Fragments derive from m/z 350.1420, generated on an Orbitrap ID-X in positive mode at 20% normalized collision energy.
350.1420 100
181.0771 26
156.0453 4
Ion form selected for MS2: [M+H]+. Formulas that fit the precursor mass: C16H17F2N5O2 (-0.9 ppm), C11H23N7O2S2 (-2.1 ppm), C15H21F2NO6 (+2.9 ppm), C10H23Cl2F2N7 (-3.7 ppm); 34 CHNOPSFCl formulas within 5 ppm. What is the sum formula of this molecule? C16H17F2N5O2. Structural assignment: Cc1cc(C(=O)N2CCN(c3nc(C)c(F)c(=O)[nH]3)CC2)ncc1F. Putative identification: 5-fluoro-2-[4-(5-fluoro-4-methylpyridine-2-carbonyl)piperazin-1-yl]-6-methyl-3,4-dihydropyrimidin-4-one.
